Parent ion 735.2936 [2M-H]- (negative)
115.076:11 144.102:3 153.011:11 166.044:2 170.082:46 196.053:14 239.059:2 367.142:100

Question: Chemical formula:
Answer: C18H25ClN2O4
Question: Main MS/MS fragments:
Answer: 367.142 C18H24ClN2O4-; 196.053 C10H11ClNO-; 170.082 C8H12NO3-; 153.011 C8H6ClO-; 115.076 C6H11O2-
Question: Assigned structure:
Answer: CC(C)CC(CNC(=O)N1CCOC(c2cccc(Cl)c2)C1)C(=O)O
Question: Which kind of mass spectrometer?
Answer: Bruker timsTOF Pro 2
Question: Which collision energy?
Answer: 60 eV
Question: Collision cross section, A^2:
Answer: 265.9
